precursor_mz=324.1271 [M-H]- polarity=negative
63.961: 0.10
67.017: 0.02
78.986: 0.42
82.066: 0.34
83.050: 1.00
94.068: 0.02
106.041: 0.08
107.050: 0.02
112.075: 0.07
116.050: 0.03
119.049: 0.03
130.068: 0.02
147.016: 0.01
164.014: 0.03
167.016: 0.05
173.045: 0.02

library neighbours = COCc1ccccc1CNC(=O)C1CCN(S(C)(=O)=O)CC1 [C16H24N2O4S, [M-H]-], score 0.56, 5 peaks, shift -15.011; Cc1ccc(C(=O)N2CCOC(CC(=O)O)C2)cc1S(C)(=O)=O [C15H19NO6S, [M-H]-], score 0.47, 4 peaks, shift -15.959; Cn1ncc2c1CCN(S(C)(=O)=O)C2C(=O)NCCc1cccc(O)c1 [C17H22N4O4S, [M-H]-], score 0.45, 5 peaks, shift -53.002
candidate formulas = C16H23NO4S (-1.2 ppm), C15H21FN3O2P (-3.6 ppm), C16H21ClFN3O (-4.1 ppm), C14H22F3NO2S (+6.3 ppm), C19H19NO4 (+9.1 ppm); 40 CHNOPSFCl formulas within 10 ppm
formula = C16H23NO4S
rdbe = 6
groups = amide; sulfone; benzene ring
smiles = Cc1ccc(CNC(=O)C2(C(C)C)COC2)cc1S(C)(=O)=O
instrument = Bruker timsTOF Pro 2
collision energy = 60 eV
ccs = 177.8
